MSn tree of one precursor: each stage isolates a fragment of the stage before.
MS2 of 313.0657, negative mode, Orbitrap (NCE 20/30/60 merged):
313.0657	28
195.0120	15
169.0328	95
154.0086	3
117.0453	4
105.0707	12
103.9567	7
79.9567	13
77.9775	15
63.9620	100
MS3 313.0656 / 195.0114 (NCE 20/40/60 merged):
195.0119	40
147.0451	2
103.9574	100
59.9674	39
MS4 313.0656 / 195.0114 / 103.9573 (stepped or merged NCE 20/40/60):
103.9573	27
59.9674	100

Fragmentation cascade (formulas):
C16H13N2O3S-, minus C7H6N2 gives C9H7O3S-, minus C7H7 gives C2O3S-
- Precursor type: [M-H]-
- Which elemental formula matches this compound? C16H14N2O3S
- What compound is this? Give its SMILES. N#Cc1ccc(NC(=O)CS(=O)(=O)Cc2ccccc2)cc1
- Putative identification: 2-(benzylsulfonyl)-N-(4-cyanophenyl)acetamide
